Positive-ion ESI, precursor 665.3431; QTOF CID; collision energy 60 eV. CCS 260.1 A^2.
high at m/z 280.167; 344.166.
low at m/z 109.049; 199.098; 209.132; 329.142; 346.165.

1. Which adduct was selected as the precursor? [2M+Na]+
2. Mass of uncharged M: 321.1763
3. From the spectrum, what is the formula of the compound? C18H27NO2S
4. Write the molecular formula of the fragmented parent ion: C36H54N2NaO4S2+
5. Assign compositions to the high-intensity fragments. 344.166 C18H27NNaO2S+; 280.167 C17H23NNaO+
6. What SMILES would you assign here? C1(CNC(=O)CCS(C)=O)(c2ccccc2C)CCCCC1
